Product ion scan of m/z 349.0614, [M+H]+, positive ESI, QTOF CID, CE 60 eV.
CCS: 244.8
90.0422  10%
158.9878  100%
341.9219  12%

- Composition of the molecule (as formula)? C16H14Cl2N4O
- What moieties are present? tertiary amine, benzene ring, pyridine, aryl chloride
- Structure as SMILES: CN(Cc1nc(-c2ccccn2)no1)Cc1ccc(Cl)cc1Cl
